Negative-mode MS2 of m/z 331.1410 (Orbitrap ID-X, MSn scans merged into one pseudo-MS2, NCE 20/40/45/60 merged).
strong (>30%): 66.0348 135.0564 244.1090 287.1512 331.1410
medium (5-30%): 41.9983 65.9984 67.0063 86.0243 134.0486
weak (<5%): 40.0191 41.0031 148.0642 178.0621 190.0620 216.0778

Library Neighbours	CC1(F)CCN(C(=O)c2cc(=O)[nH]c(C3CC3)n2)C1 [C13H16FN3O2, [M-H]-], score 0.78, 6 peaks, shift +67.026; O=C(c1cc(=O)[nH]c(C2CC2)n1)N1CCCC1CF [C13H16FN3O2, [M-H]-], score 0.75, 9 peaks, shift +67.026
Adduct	[M-H]-
Candidate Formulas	C16H20N4O4 (-0.5 ppm), C16H28O3S2 (+0.9 ppm), C11H21ClN8O2 (+2.0 ppm); 25 CHNOPSFCl formulas within 5 ppm
Formula	C16H20N4O4
Diagnostic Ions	41.9983 = cyanate
Smiles	O=C(c1cc(=O)[nH]c(C2CC2)n1)N1CCC(N2CCOC2=O)CC1
